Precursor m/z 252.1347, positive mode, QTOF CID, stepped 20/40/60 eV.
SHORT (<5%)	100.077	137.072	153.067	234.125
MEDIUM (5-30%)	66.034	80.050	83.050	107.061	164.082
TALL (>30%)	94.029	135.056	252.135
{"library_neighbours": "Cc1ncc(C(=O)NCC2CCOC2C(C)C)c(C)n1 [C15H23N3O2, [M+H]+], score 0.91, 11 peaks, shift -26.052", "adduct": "[M+H]+", "candidate_formulas": "C12H17N3O3 (+1.7 ppm), C9H18FN3O4 (-2.8 ppm), C11H22ClNO3 (-5.6 ppm), C12H17F4N (-9.1 ppm); 9 CHNOPSFCl formulas within 10 ppm", "formula": "C12H17N3O3", "fragments": "135.056 C7H7N2O+, 107.061 C6H7N2+, 94.029 C5H4NO+", "smiles": "Cc1ncc(C(=O)NCC2(O)CCOC2)c(C)n1"}
